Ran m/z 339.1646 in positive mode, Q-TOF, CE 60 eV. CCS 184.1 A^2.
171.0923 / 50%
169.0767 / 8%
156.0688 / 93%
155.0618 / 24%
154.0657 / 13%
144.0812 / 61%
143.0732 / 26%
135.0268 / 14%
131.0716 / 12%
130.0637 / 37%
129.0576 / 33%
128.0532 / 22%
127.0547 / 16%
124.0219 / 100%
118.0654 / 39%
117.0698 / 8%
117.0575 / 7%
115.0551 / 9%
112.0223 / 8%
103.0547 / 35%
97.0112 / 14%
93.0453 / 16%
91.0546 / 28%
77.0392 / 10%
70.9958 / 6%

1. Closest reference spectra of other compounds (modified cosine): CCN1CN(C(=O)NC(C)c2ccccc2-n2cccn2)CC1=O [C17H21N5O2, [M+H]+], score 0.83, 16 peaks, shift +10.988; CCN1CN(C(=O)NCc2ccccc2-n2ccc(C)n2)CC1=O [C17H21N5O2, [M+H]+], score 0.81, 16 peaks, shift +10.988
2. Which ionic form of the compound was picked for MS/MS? [M+H]+
3. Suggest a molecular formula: C19H22N4S
4. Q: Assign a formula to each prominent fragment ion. 171.0923 C11H11N2+, 156.0688 C10H8N2+, 124.0219 C6H6NS+
5. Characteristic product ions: 91.0546 = benzyl/tropylium, 77.0392 = phenyl
6. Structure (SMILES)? CC(NCc1cnc(C2CCC2)s1)c1ccccc1-n1cccn1
